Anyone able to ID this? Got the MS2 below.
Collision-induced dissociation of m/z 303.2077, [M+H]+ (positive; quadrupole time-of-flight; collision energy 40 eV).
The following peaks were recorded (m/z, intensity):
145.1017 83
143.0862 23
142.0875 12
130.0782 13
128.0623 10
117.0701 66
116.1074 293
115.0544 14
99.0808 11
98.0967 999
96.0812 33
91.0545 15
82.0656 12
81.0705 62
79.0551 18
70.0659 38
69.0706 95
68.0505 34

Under [M+H]+, neutral M equals 303.2077 - 1.0073 = 302.2004 Da.
There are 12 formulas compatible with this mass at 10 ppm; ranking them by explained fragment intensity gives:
C18H26N2O2 +3.3 ppm, 89%
C11H23FN8O +8.4 ppm, 79%
C15H27FN2O3 -0.5 ppm, 77%
Of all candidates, C18H26N2O2 explains the product ions best (+3.3 ppm, RDBE 7).
Proposed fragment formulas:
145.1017 C11H13+, loss of C7H14N2O2
117.0701 C9H9+, loss of C9H18N2O2
116.1074 C6H14NO+, loss of C12H13NO
98.0967 C6H12N+, loss of C12H15NO2
81.0705 C6H9+, loss of C12H18N2O2
70.0659 C4H8N+, loss of C14H19NO2; pyrrolinium (proline/pyrrolidine immonium)
69.0706 C5H9+, loss of C13H18N2O2
Here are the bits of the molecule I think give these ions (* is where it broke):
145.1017 *CCC1Cc2ccccc2C1
117.0701 *C1Cc2ccccc2C1
116.1074 *N1CCC(C(C)O)C1
98.0967 *C(C)C1CCN(*)C1
Confirmed: CC(O)C1CCN(C(=O)NCCC2Cc3ccccc3C2)C1 (C18H26N2O2).
